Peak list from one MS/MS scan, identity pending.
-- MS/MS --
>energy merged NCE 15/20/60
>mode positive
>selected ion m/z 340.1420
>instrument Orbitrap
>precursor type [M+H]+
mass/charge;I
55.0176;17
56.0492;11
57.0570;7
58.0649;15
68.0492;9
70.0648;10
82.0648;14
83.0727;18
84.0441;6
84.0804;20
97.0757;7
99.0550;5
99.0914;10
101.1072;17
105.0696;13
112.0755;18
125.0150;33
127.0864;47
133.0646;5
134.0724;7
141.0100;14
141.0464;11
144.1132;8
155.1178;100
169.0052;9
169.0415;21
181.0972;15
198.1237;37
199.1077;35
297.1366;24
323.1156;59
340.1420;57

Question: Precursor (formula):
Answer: C16H23ClN3O3+
Question: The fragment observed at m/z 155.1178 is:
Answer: C8H15N2O+
Question: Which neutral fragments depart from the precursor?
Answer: H3N (ammonia) to 323.1156; CHNO (isocyanic acid) to 297.1366
Question: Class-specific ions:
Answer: 125.0150 = chlorobenzyl
Question: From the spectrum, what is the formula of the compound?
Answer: C16H22ClN3O3
Question: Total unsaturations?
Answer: 7
Question: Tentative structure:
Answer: Cc1cc(Cl)ccc1OC(C)C(=O)N1CCCN(C(N)=O)CC1
